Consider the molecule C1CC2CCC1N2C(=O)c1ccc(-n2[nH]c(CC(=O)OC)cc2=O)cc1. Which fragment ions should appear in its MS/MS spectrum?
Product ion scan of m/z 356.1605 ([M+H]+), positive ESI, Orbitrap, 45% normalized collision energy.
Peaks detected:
79.0542; 98 C6H7+
81.0698; 523 C6H9+
132.0445; 121
149.0710; 58
173.0711; 202 C10H9N2O+
199.0503; 212 C11H7N2O2+
216.0770; 415 C11H10N3O2+
229.1338; 560
253.1337; 84
259.0714; 999 C13H11N2O4+
276.0982; 83 C13H14N3O4+
296.1397; 761 C17H18N3O2+
